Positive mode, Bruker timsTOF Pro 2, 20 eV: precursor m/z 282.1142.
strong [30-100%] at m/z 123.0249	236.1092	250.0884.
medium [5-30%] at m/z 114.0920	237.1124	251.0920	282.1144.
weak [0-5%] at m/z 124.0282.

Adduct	[M+H]+
Formula	C14H16FNO4
Groups	carboxylic acid; amide; methoxy; benzene ring; pyrrolidine; aryl fluoride
Smiles	COCC1(C(=O)O)CCCN1C(=O)c1ccccc1F
Name	1-(2-fluorobenzoyl)-2-(methoxymethyl)pyrrolidine-2-carboxylic acid
